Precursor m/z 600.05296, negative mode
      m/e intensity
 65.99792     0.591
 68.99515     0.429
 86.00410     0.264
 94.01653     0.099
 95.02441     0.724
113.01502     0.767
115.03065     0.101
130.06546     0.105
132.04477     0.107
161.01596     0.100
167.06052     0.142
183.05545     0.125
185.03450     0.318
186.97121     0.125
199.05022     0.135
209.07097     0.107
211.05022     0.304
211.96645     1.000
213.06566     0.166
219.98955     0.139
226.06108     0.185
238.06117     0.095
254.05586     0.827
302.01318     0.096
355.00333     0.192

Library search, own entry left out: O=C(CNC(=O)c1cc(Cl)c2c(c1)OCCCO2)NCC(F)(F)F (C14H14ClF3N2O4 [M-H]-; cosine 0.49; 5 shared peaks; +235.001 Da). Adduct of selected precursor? [M+HCOO]-. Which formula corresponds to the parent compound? C22H17Cl2F6N3O3. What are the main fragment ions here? 95.02441 C4H3N2O-, 68.99515 CF3-, 65.99792 C3NO-. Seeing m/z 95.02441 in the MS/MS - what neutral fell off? C19H15Cl2F6NO4. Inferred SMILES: Cc1cc(C2=NOC(c3cc(Cl)cc(Cl)c3)(C(F)(F)F)C2)ccc1C(=O)NCC(=O)NCC(F)(F)F. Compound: Fluralaner. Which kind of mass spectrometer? Orbitrap ID-X. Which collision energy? NCE 60.
